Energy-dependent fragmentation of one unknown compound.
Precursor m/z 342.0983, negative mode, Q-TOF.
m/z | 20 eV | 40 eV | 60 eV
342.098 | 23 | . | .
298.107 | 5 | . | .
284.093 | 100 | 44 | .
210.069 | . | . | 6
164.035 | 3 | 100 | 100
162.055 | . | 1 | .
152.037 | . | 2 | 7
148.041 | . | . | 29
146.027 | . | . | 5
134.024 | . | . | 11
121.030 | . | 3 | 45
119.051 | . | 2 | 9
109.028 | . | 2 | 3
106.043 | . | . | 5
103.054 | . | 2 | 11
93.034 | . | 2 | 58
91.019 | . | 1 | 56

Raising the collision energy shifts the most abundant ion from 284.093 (C16H14NO4-) to 164.035 (C8H6NO3-).
Name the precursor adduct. [M-H]-. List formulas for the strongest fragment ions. 284.093 C16H14NO4-; 164.035 C8H6NO3-; 148.041 C8H6NO2-; 134.024 C7H4NO2-; 121.030 C7H5O2-; 103.054 C8H7-; 93.034 C6H5O-; 91.019 C6H3O-. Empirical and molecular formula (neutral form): C18H17NO6. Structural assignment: O=C(O)COc1ccc(CCNC(=O)c2ccc3c(c2)OCO3)cc1. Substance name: 2-(4-{2-[(1,3-dioxaindan-5-yl)formamido]ethyl}phenoxy)acetic acid.
